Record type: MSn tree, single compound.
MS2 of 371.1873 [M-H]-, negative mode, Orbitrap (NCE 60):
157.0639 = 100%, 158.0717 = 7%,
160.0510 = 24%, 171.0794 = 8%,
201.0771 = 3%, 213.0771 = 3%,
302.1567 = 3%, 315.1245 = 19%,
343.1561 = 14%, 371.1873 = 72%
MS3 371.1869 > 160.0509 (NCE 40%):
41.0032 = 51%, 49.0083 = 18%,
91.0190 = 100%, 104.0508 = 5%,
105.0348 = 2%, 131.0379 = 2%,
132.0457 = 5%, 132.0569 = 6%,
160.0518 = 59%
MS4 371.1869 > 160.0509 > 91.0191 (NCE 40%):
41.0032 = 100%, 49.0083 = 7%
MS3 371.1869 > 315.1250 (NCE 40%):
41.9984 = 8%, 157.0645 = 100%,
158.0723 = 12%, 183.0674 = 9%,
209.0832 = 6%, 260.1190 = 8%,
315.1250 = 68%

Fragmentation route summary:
C23H23N4O- -(C4H8)-> C19H15N4O-
So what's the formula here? C23H24N4O. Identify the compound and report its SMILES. n1[nH]c(C)nc1-c1ccc(C(=O)N2C3CCC2CC(c2ccccc2)C3)cc1.
